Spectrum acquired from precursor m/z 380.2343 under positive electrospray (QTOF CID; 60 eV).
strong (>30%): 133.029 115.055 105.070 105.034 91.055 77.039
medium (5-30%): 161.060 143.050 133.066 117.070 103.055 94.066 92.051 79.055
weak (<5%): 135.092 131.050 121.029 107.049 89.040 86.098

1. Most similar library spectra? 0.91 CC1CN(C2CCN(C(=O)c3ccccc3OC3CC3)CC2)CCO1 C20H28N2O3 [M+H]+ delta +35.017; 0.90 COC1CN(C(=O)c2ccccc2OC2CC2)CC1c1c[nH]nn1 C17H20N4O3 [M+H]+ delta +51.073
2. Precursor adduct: [M+H]+
3. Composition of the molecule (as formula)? C23H29N3O2
4. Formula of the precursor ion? C23H30N3O2+
5. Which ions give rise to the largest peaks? 133.029 C8H5O2+; 115.055 C9H7+; 105.070 C8H9+
6. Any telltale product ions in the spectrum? 105.034 = benzoyl; 77.039 = phenyl
7. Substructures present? amide; tertiary amine; benzene ring; pyridine; piperidine
8. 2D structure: CN(Cc1cccnc1)CC1CCCN(C(=O)c2ccccc2OC2CC2)C1
